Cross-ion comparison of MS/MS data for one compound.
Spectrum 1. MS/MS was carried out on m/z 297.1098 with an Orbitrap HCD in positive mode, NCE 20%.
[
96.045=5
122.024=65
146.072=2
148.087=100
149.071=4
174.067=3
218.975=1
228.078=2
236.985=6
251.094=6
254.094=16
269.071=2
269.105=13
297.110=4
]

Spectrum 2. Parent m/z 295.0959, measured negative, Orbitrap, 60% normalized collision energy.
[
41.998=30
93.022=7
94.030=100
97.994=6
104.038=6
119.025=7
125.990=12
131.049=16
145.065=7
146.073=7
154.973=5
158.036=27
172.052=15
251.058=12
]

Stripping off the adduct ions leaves 296.1025 from 297.1098 as [M+H]+; 296.1032 from 295.0959 as [M-H]-.
1. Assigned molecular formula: C14H12N6O2
2. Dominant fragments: from the [M+H]+ precursor, 122.024 C6H4NO2+; 96.045 C5H6NO+
3. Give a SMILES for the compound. Cc1nnnn1-c1cccc(NC(=O)c2ccc(=O)[nH]c2)c1
4. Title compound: 6-hydroxy-N-[3-(5-methyl-1H-1,2,3,4-tetrazol-1-yl)phenyl]pyridine-3-carboxamide
